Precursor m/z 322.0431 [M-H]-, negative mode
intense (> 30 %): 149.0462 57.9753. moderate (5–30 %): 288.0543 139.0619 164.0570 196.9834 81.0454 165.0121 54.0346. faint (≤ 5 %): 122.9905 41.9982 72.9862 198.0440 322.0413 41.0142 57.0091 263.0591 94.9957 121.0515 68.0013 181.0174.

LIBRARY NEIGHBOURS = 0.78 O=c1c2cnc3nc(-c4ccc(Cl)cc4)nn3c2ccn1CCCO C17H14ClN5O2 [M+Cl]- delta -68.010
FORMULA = C12H13N5O2S2
FRAGMENTS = 122.9905 C6H3OS-, 81.0454 C4H5N2-, 57.9753 CNS-, 41.9982 CNO-
DIAGNOSTIC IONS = 41.9982 = cyanate
RDBE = 9
SMILES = Cn1nccc1C(=O)NC(=S)NNC(=O)Cc1cccs1
INSTRUMENT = Orbitrap ID-X, MSn scans merged into one pseudo-MS2
COLLISION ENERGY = NCE 15/20/40/60 merged
